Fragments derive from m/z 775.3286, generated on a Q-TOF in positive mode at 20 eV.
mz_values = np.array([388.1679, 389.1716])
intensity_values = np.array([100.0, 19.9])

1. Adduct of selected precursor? [2M+H]+
2. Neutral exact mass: 387.1594
3. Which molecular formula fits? C20H22FN3O4
